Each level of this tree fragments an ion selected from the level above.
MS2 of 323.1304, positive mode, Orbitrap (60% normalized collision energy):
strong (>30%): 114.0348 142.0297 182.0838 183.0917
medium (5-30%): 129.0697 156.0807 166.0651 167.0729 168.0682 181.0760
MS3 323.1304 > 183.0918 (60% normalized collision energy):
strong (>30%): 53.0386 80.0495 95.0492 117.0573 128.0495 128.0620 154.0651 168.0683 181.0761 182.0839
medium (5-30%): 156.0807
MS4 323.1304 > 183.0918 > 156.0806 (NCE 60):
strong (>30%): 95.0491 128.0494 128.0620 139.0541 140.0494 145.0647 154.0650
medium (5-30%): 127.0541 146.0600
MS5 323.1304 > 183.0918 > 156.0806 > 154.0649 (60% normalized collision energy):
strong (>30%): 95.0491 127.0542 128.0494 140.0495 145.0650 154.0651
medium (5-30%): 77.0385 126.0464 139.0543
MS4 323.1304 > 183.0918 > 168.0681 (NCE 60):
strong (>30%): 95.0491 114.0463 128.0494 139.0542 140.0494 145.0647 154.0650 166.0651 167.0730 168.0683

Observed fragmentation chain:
C18H16FN4O+ -(C6H5FN2O)-> C12H11N2+ -(CHN)-> C11H10N+ -(H2)-> C11H8N+
C18H16FN4O+ -(C6H5FN2O)-> C12H11N2+ -(CH3)-> C11H8N2+
Adduct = [M+H]+
Formula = C18H15FN4O
Smiles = O=C(c1ccc(F)cn1)N1CCc2c(cnn2-c2ccccc2)C1
